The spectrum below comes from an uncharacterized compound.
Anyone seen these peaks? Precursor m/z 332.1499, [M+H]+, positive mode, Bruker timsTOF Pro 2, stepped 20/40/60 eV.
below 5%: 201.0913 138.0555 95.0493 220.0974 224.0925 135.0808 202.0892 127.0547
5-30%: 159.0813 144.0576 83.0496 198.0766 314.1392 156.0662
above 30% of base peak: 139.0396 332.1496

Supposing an [M+H]+ ion, M works out to 332.1499 - 1.0073 = 331.1426 Da.
A 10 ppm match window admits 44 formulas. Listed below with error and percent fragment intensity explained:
C11H21N7O3S -0.1 ppm, 99%
C18H21NO5 +2.0 ppm, 99%
C11H18FN7O4 +6.6 ppm, 99%
Equal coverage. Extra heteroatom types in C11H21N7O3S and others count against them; C18H21NO5 stands (+2.0 ppm, RDBE 9).
Product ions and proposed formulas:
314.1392 C18H20NO4+, loss of water (H2O)
198.0766 C9H12NO4+, loss of C9H10O
159.0813 C11H11O+, loss of C7H11NO4
156.0662 C7H10NO3+, loss of C11H12O2
144.0576 C10H8O+, loss of C8H14NO4
139.0396 C7H7O3+, loss of C11H15NO2
83.0496 C5H7O+, loss of C13H15NO4
Structural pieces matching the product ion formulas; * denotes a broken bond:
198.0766 *C(O)CN(*)C(=O)c1oc(CO)cc1C
156.0662 *N(*)C(=O)c1oc(CO)cc1C
139.0396 *C(=O)c1oc(CO)cc1C
83.0496 *c1cc(C)c(*)o1
Verdict: COc1cccc(C2CC(O)CN2C(=O)c2oc(CO)cc2C)c1 (formula C18H21NO5).
